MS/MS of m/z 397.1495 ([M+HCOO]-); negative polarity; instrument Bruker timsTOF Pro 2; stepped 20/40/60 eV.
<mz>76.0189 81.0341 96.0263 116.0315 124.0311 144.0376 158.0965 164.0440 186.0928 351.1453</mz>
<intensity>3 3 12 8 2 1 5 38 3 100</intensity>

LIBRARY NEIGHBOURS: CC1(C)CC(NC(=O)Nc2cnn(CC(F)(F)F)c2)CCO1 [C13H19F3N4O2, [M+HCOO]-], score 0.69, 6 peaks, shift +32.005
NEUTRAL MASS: 352.1511
CANDIDATE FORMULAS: C9H21ClF4N8 (-0.2 ppm), C17H19F3N4O (+0.6 ppm), C13H26FN4O2PS (+4.2 ppm), C12H25F4N2O3P (-7.4 ppm); 60 CHNOPSFCl formulas within 10 ppm
FORMULA: C17H19F3N4O
FRAGMENTS: 351.1453 C17H18F3N4O-, 164.0440 C5H5F3N3-, 116.0315 C5H4F2N-
NEUTRAL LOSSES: CH2O2 (formic acid from the adduct) to 351.1453
SMILES: CC1(C)CC(NC(=O)Nc2ccn(CC(F)(F)F)n2)c2ccccc21
NAME: 3-(3,3-dimethyl-2,3-dihydro-1H-inden-1-yl)-1-[1-(2,2,2-trifluoroethyl)-1H-pyrazol-3-yl]urea
